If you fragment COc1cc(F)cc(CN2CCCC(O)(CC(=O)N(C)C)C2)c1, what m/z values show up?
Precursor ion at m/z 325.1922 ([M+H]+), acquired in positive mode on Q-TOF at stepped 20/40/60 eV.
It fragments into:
83.0302,0.05
91.0554,0.06
96.0378,0.04
96.0818,0.04
109.0455,0.22
139.0561,1.00
152.1077,0.03
234.1293,0.62
262.1242,0.06
280.1353,0.03
307.1829,0.66
325.1930,0.85
